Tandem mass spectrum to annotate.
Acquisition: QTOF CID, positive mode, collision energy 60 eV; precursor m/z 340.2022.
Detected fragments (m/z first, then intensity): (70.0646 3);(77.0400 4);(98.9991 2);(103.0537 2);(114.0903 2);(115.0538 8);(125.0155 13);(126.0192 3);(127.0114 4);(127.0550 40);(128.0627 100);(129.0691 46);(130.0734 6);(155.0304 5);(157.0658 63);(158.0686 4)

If [M+H]+ is correct, the neutral compound is 340.2022 - 1.0073 = 339.1949 Da.
Of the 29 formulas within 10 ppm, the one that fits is C20H25N3O2 (+0.7 ppm, RDBE 10).
With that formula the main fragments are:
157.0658 C11H9O+, loss of C9H17N3O
128.0627 C10H8+, loss of C10H18N3O2
127.0550 C10H7+, loss of C10H19N3O2
77.0400 C6H5+, loss of C14H21N3O2; phenyl
Likely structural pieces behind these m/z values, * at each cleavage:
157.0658 *C(c1ccccc1)c1ccco1
77.0400 *c1ccccc1
Identification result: N-[(furan-2-yl)(phenyl)methyl]-9-methyl-3,9-diazabicyclo[4.2.1]nonane-3-carboxamide (C20H25N3O2) with SMILES CN1C2CCC1CN(C(=O)NC(c1ccccc1)c1ccco1)CC2.
